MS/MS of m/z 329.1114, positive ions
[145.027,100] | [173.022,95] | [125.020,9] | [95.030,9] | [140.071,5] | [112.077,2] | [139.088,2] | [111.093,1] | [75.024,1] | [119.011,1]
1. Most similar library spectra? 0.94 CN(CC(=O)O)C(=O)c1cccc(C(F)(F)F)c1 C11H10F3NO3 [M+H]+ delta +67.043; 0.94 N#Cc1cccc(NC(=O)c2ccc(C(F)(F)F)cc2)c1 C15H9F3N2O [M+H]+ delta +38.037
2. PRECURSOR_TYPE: [M+H]+
3. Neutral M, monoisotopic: 328.1035
4. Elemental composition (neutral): C15H15F3N2O3
5. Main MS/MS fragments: 173.022 C8H4F3O+; 145.027 C7H4F3+; 140.071 C7H10NO2+
6. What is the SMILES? O=C(NCCN1C(=O)CCCC1=O)c1cccc(C(F)F)c1F
7. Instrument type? Bruker timsTOF Pro 2
8. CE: 60 eV
9. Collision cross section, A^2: 172.4
